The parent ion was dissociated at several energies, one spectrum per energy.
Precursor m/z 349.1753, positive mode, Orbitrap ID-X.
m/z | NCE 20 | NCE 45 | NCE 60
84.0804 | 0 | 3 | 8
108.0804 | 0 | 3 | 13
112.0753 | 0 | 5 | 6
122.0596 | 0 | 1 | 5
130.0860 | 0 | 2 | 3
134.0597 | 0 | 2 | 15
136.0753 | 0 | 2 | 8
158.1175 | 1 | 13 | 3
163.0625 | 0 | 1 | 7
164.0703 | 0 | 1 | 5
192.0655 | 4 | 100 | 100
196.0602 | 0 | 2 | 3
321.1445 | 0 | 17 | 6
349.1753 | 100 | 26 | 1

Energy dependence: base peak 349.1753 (C18H25N2O5+) at low CE -> 192.0655 (C10H10NO3+) at high CE.
1. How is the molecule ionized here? [M+H]+
2. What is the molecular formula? C18H24N2O5
3. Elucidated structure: CCOC(=O)C1CCCN(C(=O)c2c(OC)cc(=O)n3c2CCC3)C1
